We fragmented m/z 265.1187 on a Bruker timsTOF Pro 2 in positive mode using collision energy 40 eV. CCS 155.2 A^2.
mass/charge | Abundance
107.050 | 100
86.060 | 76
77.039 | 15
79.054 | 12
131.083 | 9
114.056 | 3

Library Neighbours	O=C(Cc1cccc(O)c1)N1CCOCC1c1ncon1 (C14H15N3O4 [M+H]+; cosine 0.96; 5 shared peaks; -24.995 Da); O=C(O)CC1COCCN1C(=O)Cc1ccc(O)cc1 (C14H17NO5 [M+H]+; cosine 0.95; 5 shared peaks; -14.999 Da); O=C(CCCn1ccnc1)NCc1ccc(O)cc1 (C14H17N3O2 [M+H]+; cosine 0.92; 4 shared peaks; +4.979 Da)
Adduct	[M+H]+
Formula	C13H16N2O4
Precursor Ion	C13H17N2O4+
Fragments	131.083 C5H11N2O2+; 107.050 C7H7O+; 86.060 C4H8NO+; 79.054 C6H7+; 77.039 C6H5+
Smiles	C(C(=O)N1CCOC(C(N)=O)C1)c1ccccc1O
